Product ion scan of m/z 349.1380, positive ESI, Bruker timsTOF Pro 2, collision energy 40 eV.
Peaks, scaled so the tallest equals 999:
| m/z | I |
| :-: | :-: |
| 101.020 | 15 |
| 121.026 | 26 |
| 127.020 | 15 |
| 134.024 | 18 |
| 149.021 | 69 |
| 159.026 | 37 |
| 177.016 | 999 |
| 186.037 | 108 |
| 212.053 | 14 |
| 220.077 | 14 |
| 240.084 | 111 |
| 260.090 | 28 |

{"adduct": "[M+H]+", "fragments": "177.016 C7H4F3O2+, 159.026 C7H5F2O2+, 149.021 C6H4F3O+", "formula": "C15H19F3N2O4", "rdbe": "6", "smiles": "Cc1cc(C(=O)N2CCCC(OC(=O)N(C)C)C2)c(C(F)(F)F)o1"}
